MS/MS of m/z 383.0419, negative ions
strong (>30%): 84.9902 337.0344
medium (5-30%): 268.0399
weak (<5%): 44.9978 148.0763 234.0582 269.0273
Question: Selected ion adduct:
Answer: [M+HCOO]-
Question: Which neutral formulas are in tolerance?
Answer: C16H10ClF3N2O (+1.0 ppm), C8H14ClF3N4O3S (+2.9 ppm), C13H17Cl2FN2OS (+4.2 ppm); 60 CHNOPSFCl formulas within 5 ppm
Question: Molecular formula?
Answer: C16H10ClF3N2O
Question: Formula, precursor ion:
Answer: C17H11ClF3N2O3-
Question: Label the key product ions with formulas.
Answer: 337.0344 C16H9ClF3N2O-; 84.9902 CF3O-
Question: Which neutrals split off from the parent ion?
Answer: CH2O2 (formic acid from the adduct) to 337.0344
Question: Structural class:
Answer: Organoheterocyclic compounds > Quinolines and derivatives > Aminoquinolines and derivatives
Question: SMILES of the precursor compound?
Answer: FC(F)(F)Oc1ccc(Nc2ccc3cccc(Cl)c3n2)cc1
Question: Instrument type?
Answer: Orbitrap ID-X
Question: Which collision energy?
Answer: stepped or merged NCE 15/20/60
